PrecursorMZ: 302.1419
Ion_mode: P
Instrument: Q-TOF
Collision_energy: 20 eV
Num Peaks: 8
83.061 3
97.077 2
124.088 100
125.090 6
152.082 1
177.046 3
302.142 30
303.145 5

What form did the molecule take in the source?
[M+H]+
Mass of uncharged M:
301.1339
Which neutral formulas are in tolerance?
C7H18ClF2N9 (+1.5 ppm), C15H16FN5O (+2.4 ppm), C12H26ClFNO2P (-9.1 ppm), C9H21ClFN5O3 (+9.7 ppm); 30 CHNOPSFCl formulas within 10 ppm
Molecular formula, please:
C15H16FN5O
Which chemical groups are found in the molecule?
benzene ring, pyrazole, aryl fluoride
Q: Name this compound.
N-{1-[3-(3-fluoro-4-methylphenyl)-1,2,4-oxadiazol-5-yl]ethyl}-1-methyl-1H-pyrazol-4-amine
Give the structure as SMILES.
Cc1ccc(-c2noc(C(C)Nc3cnn(C)c3)n2)cc1F
